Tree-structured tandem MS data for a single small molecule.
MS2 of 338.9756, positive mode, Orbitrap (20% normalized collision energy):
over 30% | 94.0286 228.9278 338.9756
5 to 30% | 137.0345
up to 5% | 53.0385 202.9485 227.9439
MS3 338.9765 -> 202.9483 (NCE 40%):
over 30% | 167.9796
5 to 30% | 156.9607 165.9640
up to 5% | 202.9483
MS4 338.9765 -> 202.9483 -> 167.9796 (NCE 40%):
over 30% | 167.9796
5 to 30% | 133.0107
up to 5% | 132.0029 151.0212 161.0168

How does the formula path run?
C14H9Cl2N2O2S+ -(C6H4N2O2)-> C8H5Cl2S+ -(Cl)-> C8H5ClS+
Selected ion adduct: [M+H]+
Predicted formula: C14H8Cl2N2O2S
Propose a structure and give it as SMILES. O=C(NN=Cc1ccoc1)c1sc2cccc(Cl)c2c1Cl
